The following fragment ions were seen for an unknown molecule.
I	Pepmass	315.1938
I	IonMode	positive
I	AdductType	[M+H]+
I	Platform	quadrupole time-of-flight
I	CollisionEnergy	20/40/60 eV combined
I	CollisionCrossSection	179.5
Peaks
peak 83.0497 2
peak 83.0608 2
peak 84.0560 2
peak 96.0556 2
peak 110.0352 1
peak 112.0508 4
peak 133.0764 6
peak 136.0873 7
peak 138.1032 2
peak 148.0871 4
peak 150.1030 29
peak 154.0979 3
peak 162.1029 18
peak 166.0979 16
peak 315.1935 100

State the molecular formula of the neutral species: C16H22N6O. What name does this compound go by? 2-cyclopropyl-6-methyl-N-{[(2S,3S)-2-(5-methyl-4H-1,2,4-triazol-3-yl)oxolan-3-yl]methyl}pyrimidin-4-amine. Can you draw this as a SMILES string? C1(c2nc(C)cc(NCC3CCOC3c3nnc(C)[nH]3)n2)CC1.
